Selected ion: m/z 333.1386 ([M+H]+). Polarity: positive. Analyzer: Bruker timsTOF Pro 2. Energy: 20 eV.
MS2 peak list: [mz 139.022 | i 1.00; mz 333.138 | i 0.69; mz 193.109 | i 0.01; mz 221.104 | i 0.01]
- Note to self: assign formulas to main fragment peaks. 139.022 C7H7OS+
- Proposed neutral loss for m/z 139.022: C9H14N4O
- Which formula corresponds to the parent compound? C16H20N4O2S
- Substructure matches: amide, methoxy, piperazine, thiophene, pyrimidine
- What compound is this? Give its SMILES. CCc1ccsc1C(=O)N1CCN(c2nccc(OC)n2)CC1
- Structure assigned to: 2-[4-(3-ethylthiophene-2-carbonyl)piperazin-1-yl]-4-methoxypyrimidine
